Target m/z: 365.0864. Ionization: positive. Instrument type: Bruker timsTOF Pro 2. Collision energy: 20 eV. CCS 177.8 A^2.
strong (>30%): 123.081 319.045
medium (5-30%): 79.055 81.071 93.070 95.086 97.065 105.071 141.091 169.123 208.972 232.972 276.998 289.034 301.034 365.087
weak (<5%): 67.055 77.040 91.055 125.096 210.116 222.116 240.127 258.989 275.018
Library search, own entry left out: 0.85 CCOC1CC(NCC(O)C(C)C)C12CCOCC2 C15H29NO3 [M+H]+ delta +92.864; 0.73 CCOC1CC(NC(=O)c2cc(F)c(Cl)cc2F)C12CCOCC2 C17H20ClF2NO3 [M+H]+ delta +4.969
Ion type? [M+H]+
State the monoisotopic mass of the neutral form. 364.0786
What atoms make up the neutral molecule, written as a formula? C17H21BrN2O2
Assigned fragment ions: 319.045 C15H16BrN2O+; 123.081 C8H11O+; 95.086 C7H11+; 93.070 C7H9+; 79.055 C6H7+
Detected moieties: aniline nitrogen, nitrile, benzene ring, aryl bromide
Output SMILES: CCOC1CC(Nc2ccc(Br)cc2C#N)C12CCOCC2
